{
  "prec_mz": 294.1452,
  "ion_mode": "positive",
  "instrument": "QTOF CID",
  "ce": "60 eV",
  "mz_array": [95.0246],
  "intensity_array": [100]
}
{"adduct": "[M+H]+", "formula": "C14H19N3O4", "precursor_ion": "C14H20N3O4+", "smiles": "O=C(O)C1COCCN1C(=O)c1ccn(C2CCCC2)n1", "name": "4-(1-cyclopentyl-1H-pyrazole-3-carbonyl)morpholine-3-carboxylic acid"}
